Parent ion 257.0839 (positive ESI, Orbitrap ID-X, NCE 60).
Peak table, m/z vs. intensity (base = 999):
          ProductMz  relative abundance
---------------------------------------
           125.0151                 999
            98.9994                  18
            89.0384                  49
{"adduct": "[M+H]+", "candidate_formulas": "C10H18F2OS2 (-0.4 ppm), C15H13ClN2 (-0.4 ppm), C12H16O4S (-1.2 ppm), C13H9FN4O (+2.3 ppm); 12 CHNOPSFCl formulas within 5 ppm", "formula": "C15H13ClN2", "fragments": "125.0151 C7H6Cl+; 89.0384 C7H5+", "diagnostic_ions": "125.0151 = chlorobenzyl", "class": "Benzimidazoles", "smiles": "Cc1nc2ccccc2n1Cc1ccc(Cl)cc1", "name": "Chlormidazole"}
